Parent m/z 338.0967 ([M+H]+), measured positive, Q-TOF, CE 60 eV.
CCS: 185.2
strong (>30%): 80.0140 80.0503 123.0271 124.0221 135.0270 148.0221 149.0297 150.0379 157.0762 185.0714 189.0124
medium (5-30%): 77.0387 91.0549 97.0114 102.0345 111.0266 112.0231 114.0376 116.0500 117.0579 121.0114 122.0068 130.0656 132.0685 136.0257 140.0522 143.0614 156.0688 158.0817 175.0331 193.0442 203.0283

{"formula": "C18H15N3O2S", "smiles": "C(Cn1nc(-c2ccc(C)s2)ccc1=O)Oc1cccc(C#N)c1"}
